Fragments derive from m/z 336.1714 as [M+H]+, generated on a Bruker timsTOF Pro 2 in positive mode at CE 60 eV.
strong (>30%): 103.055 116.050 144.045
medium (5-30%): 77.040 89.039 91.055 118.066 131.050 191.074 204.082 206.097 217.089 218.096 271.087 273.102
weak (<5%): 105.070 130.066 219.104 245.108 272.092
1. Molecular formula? C20H21N3O2
2. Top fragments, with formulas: 144.045 C9H6NO+; 118.066 C8H8N+; 116.050 C8H6N+; 103.055 C8H7+; 89.039 C7H5+
3. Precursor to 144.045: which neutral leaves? C11H16N2O
4. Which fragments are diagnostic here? 91.055 = benzyl/tropylium; 77.040 = phenyl
5. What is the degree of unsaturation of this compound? 12
6. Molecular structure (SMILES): CN(C)C(=O)c1cccc(CCNC(=O)c2cc3ccccn3c2)c1
